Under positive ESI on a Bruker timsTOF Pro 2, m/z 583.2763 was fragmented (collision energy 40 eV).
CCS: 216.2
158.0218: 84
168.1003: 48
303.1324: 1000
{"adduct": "[2M+Na]+", "formula": "C14H20N2O4", "precursor_ion": "C28H40N4NaO8+", "fragments": "303.1324 C14H20N2NaO4+; 168.1003 C7H15NNaO2+; 158.0218 C7H5NNaO2+", "groups": "amide; methoxy; pyridine; pyrrolidine", "smiles": "COCC1CC(OC)CN1C(=O)c1ccc(C)[nH]c1=O"}
